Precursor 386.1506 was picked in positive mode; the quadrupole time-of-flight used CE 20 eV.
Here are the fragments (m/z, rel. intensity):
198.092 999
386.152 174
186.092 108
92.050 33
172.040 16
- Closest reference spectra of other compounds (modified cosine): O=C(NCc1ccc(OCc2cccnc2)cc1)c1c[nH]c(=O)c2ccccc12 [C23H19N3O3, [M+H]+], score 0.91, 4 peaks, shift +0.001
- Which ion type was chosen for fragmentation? [M+H]+
- Candidate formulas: C23H19N3O3 (+1.8 ppm), C9H23ClF3N7O4 (-4.9 ppm), C23H19F4N (-5.3 ppm); 107 CHNOPSFCl formulas within 10 ppm
- Formula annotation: C23H19N3O3
- Can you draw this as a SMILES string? c1cc(OCc2ccccn2)ccc1CNC(=O)c1c[nH]c(=O)c2ccccc12
